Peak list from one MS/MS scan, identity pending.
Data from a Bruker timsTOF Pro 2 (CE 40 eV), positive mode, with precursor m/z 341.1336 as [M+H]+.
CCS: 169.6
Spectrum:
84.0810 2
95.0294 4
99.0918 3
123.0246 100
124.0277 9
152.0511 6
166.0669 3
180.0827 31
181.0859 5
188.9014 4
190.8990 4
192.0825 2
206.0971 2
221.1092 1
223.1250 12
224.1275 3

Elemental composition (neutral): C16H21FN2O3S. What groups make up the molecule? amide, sulfonamide, benzene ring, aryl fluoride. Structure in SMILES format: O=C(c1ccccc1F)N1CCCN(S(=O)(=O)CC2CC2)CC1.
